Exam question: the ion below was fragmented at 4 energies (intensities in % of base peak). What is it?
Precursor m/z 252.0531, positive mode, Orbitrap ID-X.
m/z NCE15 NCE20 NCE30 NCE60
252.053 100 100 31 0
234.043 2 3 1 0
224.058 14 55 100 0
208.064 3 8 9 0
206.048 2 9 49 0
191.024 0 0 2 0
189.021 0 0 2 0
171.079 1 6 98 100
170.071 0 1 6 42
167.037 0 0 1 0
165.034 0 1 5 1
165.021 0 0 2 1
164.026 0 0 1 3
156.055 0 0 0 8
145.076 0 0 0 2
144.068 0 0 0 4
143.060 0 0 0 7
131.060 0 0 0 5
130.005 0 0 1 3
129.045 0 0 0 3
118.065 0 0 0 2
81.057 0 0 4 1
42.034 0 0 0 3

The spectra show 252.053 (C11H11ClN3O2+) as the strongest signal at low energy, with 171.079 (C10H9N3+) taking its place at high energy.
Adduct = [M+H]+
Fragments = 224.058 C10H11ClN3O+, 206.048 C10H9ClN3+, 171.079 C10H9N3+, 170.071 C10H8N3+
Formula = C11H10ClN3O2
Smiles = Cc1cc(C)n(-c2ccc(Cl)c(C(=O)O)n2)n1
